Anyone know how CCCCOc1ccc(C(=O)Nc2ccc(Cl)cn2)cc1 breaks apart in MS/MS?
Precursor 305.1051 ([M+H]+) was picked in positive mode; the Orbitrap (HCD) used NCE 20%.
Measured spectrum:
# m/z int annotation
1 121.0283 7 C7H5O2+
2 177.0908 100 C11H13O2+
3 287.0945 21 C16H16ClN2O+
4 305.1049 75 C16H18ClN2O2+
